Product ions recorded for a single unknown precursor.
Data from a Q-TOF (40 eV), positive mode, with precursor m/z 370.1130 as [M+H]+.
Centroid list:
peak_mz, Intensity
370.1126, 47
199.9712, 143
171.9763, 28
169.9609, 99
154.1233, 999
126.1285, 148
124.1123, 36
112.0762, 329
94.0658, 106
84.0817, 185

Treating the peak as [M+H]+ leaves a neutral of 370.1130 - 1.0073 = 369.1057 Da.
The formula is C16H24BrN3O2 (+1.4 ppm, RDBE 6).
Annotated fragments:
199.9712 C7H7BrNO+, loss of C9H18N2O
169.9609 C6H5BrN+, loss of C10H20N2O2
154.1233 C9H16NO+, loss of C7H9BrN2O
126.1285 C8H16N+, loss of C8H9BrN2O2
112.0762 C6H10NO+, loss of C10H15BrN2O
94.0658 C6H8N+, loss of C10H17BrN2O2
84.0817 C5H10N+, loss of C11H15BrN2O2; tetrahydropyridinium (piperidine type)
Parts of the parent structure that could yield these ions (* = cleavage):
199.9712 *Cc1cc(Br)cnc1OC
169.9609 *Cc1cc(Br)cnc1*
154.1233 *C(=O)C1CCN(C(C)C)CC1
126.1285 *C1CCN(C(C)C)CC1
Pretty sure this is N-[(5-bromo-2-methoxypyridin-3-yl)methyl]-1-(propan-2-yl)piperidine-4-carboxamide, C16H24BrN3O2, SMILES COc1ncc(Br)cc1CNC(=O)C1CCN(C(C)C)CC1.
